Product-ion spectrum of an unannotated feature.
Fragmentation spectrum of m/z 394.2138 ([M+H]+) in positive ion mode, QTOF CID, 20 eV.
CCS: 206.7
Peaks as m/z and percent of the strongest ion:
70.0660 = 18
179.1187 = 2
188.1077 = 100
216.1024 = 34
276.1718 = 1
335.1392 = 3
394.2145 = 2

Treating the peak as [M+H]+ leaves a neutral of 394.2138 - 1.0073 = 393.2065 Da.
Even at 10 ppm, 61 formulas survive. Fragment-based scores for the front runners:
C21H32NO4P -0.9 ppm, 100%
C22H32ClNO3 -1.4 ppm, 100%
C16H27N9OS +1.5 ppm, 100%
C23H27N3O3 +3.3 ppm, 100%
C18H28ClN7O +5.4 ppm, 100%
Parsimony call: C23H27N3O3 (+3.3 ppm, RDBE 12) beats C21H32NO4P, which covers the fragments equally but needs more heteroatom kinds.
Annotated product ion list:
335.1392 C20H19N2O3+, loss of C3H9N
216.1024 C13H14NO2+, loss of C10H14N2O
188.1077 C12H14NO+, loss of C11H14N2O2
70.0660 C4H8N+, loss of C19H20N2O3; pyrrolinium (proline/pyrrolidine immonium)
Annotated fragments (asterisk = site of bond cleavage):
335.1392 *C(=O)c1ccc(NC(=O)C2CCCN2C(=O)Cc2ccccc2)cc1
216.1024 *C(=O)C1CCCN1C(=O)Cc1ccccc1
188.1077 *C1CCCN1C(=O)Cc1ccccc1
70.0660 *C1CCCN1*
The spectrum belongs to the C23H27N3O3 compound CC(C)NC(=O)c1ccc(NC(=O)C2CCCN2C(=O)Cc2ccccc2)cc1.
